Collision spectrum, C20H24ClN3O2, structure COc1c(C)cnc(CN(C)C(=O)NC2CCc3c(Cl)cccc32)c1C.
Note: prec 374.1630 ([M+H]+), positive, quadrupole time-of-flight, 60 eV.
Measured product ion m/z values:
77.040 26 C6H5+
79.055 3
91.055 14 C7H7+
93.071 40
115.055 12 C9H7+
116.063 15 C9H8+
118.066 3 C8H8N+
120.081 100 C8H10N+
138.092 3 C8H12NO+
150.092 59 C9H12NO+
151.031 9 C9H8Cl+
181.134 4 C10H17N2O+
